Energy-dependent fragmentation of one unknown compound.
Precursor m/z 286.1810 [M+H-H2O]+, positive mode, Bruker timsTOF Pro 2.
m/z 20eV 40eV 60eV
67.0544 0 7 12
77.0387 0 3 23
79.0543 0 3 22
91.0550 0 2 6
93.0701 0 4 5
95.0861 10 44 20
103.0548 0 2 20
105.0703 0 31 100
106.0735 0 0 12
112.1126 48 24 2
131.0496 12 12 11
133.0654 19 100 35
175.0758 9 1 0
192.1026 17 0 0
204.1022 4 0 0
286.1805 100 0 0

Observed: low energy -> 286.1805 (C18H24NO2+) base peak; high energy -> 105.0703 (C8H9+) base peak.
Chemical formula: C18H25NO3
Best-matching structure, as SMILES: O=C(CC1CCOc2ccccc21)NCC1(O)CCCCC1
